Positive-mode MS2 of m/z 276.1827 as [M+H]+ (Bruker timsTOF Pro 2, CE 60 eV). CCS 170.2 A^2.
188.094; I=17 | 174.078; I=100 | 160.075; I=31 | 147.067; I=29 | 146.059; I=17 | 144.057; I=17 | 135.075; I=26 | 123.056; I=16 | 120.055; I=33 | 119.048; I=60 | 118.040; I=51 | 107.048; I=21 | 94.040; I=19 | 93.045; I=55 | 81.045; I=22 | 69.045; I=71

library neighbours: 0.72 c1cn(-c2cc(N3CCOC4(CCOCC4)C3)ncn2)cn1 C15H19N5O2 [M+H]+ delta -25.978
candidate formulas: C11H22FN5O2 (-1.2 ppm), C14H21N5O (+3.0 ppm), C14H29NS2 (+4.7 ppm), C9H21F4N5 (+7.7 ppm); 8 CHNOPSFCl formulas within 10 ppm
formula: C14H21N5O
fragments: 174.078 C8H8N5+, 120.055 C6H6N3+, 69.045 C3H5N2+
groups: methoxy; imidazole; pyrimidine
smiles: COCCN(CC(C)C)c1cc(-n2ccnc2)ncn1
name: 6-(1H-imidazol-1-yl)-N-(2-methoxyethyl)-N-(2-methylpropyl)pyrimidin-4-amine
